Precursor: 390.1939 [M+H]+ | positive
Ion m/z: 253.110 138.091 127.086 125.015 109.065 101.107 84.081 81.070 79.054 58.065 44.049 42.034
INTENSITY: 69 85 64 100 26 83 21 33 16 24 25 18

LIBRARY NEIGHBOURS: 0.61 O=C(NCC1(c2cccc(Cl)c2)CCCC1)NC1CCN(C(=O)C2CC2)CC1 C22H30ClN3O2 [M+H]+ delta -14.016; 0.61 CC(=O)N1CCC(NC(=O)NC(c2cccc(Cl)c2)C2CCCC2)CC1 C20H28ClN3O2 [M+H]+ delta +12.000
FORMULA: C21H28ClN3O2
FRAGMENTS: 253.110 C13H18ClN2O+; 138.091 C8H12NO+; 127.086 C6H11N2O+; 125.015 C7H6Cl+; 109.065 C7H9O+; 101.107 C5H13N2+; 81.070 C6H9+; 44.049 C2H6N+
SMILES: CC1CN(C(=O)C2CC23CCNCC3)CCN1C(=O)Cc1cccc(Cl)c1
INSTRUMENT: Orbitrap ID-X, MSn scans merged into one pseudo-MS2
COLLISION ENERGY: merged NCE 20/40/45/60
